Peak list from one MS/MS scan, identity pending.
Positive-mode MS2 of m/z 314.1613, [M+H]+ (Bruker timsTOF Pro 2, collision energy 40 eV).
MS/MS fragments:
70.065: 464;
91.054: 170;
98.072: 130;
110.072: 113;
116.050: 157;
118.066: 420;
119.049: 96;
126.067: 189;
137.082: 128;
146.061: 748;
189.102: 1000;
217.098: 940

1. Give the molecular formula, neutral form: C16H19N5O2
2. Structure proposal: Cc1n[nH]c(C2CN(CCOc3cccc(C#N)c3)CCO2)n1
